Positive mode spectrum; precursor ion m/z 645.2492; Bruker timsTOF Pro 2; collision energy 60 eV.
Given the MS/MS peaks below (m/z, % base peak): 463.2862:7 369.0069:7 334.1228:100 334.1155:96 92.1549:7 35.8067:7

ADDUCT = [2M+Na]+
FORMULA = C14H21N3O3S
